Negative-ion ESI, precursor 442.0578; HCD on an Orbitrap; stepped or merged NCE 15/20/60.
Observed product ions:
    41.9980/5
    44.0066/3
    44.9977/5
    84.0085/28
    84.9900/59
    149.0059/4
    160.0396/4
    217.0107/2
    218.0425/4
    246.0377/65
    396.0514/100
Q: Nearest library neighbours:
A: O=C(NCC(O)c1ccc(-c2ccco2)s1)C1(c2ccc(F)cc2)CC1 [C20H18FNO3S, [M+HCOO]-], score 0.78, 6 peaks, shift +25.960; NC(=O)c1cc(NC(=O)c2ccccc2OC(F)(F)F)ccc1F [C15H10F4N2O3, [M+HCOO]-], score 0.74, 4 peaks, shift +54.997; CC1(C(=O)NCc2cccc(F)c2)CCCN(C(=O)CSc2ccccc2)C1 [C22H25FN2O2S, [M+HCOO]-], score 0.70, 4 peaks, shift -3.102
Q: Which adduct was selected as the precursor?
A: [M+HCOO]-
Q: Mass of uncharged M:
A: 397.0596
Q: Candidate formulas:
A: C18H14F3NO4S (+0.1 ppm), C20H12FNO7 (-0.5 ppm), C11H9ClF5N9 (+1.6 ppm), C11H21ClFNO9S (-3.4 ppm), C11H17ClF4N3O4P (+3.7 ppm); 92 CHNOPSFCl formulas within 5 ppm
Q: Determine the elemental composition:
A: C18H14F3NO4S
Q: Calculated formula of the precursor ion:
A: C19H15F3NO6S-
Q: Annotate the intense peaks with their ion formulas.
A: 396.0514 C18H13F3NO4S-, 246.0377 C13H6F2NO2-, 84.9900 CF3O-, 84.0085 C3H2NO2-, 41.9980 CNO-
Q: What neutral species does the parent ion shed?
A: CH2O2 (formic acid from the adduct) to 396.0514
Q: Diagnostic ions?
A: 41.9980 = cyanate
Q: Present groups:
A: amide; alcohol; benzene ring; furan; thiophene; trifluoromethyl
Q: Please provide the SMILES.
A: O=C(NCC(O)c1ccc(-c2cccs2)o1)c1ccc(OC(F)(F)F)cc1
